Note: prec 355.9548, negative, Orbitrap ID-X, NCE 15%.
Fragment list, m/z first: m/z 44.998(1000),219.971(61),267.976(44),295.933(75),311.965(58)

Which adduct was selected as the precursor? [M+HCOO]-. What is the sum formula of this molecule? C13H7Cl2NO2S. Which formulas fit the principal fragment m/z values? 311.965 C13H8Cl2NO2S-; 295.933 C12H4Cl2NO2S-; 267.976 C12H8Cl2NS-. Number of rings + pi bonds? 10. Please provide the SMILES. CSc1cc(-c2ccc(Cl)c(Cl)c2)oc(=O)c1C#N.
